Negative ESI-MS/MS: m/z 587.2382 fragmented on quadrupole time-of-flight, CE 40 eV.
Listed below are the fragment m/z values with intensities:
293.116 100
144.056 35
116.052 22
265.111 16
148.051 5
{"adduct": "[2M-H]-", "neutral_mass": "294.1229", "formula": "C15H14N6O", "smiles": "O=C(c1cc[nH]n1)N1CC(n2cc(-c3ccccc3)nn2)C1"}
